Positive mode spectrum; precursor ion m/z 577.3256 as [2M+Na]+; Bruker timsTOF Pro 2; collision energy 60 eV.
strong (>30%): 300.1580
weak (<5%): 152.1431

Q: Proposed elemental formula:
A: C16H23NO3
Q: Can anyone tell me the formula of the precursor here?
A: C32H46N2NaO6+
Q: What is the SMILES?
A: Cc1cc(C(=O)N2CCCC2C2CCCCC2O)co1
